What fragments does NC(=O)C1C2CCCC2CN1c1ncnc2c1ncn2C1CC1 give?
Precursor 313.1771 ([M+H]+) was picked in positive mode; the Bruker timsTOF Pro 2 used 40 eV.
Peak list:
mz,intensity,formula
268.157,999,C15H18N5+
188.094,162,C9H10N5+
313.179,92,C16H21N6O+
176.094,86,C8H10N5+
226.110,70,C12H12N5+
240.126,52,C13H14N5+
202.109,51,C10H12N5+
228.126,29,C12H14N5+
CCS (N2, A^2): 172.6
